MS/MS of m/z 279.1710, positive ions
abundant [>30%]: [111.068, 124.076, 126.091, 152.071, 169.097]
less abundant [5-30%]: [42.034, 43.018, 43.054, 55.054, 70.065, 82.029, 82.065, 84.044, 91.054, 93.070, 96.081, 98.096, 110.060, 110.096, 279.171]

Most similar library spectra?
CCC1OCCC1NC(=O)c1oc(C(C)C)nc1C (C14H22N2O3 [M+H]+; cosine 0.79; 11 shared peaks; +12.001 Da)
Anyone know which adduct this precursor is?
[M+H]+
Which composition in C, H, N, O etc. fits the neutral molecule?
C15H22N2O3
Ring/double-bond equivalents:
6
Structure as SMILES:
Cc1nc(C(C)C)oc1C(=O)NC1CCOC1C1CC1
Which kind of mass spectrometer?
Orbitrap ID-X
Energy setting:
NCE 45
